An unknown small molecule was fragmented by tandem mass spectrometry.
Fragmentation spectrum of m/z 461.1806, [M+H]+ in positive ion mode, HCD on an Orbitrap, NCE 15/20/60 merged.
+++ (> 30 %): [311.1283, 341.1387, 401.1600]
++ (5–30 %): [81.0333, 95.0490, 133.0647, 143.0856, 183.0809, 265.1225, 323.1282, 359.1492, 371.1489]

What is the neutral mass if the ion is [M+H]+? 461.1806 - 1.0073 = 460.1733 Da.
Of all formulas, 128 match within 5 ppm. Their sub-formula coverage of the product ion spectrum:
C24H28O9 0.0 ppm, 100%
C18H21FN10O4 +0.4 ppm, 100%
C19H25N8O4P -0.7 ppm, 100%
C20H25ClN8O3 -1.1 ppm, 100%
Coverage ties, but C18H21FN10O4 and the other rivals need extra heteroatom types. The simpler C24H28O9 is right (0.0 ppm; RDBE 11).
Explained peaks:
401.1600 C22H25O7+, loss of acetic acid (C2H4O2)
341.1387 C20H21O5+, loss of C4H8O4
311.1283 C19H19O4+, loss of C5H10O5
265.1225 C18H17O2+, loss of C6H12O7
81.0333 C5H5O+, loss of C19H24O8
Compound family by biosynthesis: Terpenoids > Diterpenoids > Colensane and Clerodane diterpenoids
Biological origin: Teucrium yemense, Teucrium brevifolium
The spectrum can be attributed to Teucryeminone, C24H28O9, C(C)(=O)OCC12C(=O)CC(C)C3(CC(c4ccoc4)OC3=O)C1CCC(OC(C)=O)C21CO1.
